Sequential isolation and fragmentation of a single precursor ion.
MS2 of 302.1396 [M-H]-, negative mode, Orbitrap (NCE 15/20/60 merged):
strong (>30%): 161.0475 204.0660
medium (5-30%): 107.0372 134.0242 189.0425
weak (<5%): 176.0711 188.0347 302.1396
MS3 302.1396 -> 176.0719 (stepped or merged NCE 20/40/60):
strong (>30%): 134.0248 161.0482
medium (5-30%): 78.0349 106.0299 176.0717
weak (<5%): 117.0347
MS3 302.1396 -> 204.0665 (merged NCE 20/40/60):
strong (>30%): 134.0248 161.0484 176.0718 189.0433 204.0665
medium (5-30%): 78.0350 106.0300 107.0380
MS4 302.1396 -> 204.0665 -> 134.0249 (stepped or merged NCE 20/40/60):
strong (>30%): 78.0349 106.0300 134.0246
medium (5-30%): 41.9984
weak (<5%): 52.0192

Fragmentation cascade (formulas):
C17H20NO4- -(C7H10O2)-> C10H10NO2-
C17H20NO4- -(C6H10O)-> C11H10NO3- -(C4H6O)-> C7H4NO2-
formula	C17H21NO4
smiles	c1(NC(=O)C2CC(=O)OC23CCCCC3)ccc(OC)cc1
